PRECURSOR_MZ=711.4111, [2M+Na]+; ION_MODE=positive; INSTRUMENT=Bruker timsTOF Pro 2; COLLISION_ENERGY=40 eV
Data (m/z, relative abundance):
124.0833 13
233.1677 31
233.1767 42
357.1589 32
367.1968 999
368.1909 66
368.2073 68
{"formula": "C20H28N2O3", "smiles": "C1CCCC(C(=O)NC2CCN(C(=O)c3cc(C)ccc3O)CC2)C1"}
